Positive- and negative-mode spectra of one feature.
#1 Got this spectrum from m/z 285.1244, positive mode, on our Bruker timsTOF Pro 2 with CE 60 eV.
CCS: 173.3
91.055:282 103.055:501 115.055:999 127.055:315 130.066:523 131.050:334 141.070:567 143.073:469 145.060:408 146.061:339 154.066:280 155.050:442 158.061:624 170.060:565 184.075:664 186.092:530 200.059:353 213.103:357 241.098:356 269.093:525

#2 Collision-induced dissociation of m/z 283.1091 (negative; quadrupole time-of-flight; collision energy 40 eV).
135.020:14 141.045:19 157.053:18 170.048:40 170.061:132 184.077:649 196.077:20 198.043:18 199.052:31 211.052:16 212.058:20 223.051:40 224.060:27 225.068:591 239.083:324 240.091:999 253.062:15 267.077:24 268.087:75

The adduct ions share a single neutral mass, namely 284.1171 from 285.1244 as [M+H]+; 284.1164 from 283.1091 as [M-H]-.
Formula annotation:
C16H16N2O3
Key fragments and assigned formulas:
from the [M-H]- precursor, 268.087 C15H12N2O3-, 240.091 C14H12N2O2-, 239.083 C14H11N2O2-, 225.068 C13H9N2O2-, 223.051 C13H7N2O2-
Q: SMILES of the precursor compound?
COc1c[nH]c(C=Cc2ccc3c(c2)CC(C)O3)nc1=O
Identify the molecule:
5-methoxy-2-[2-(2-methyl-2,3-dihydro-1-benzofuran-5-yl)ethenyl]-1,4-dihydropyrimidin-4-one
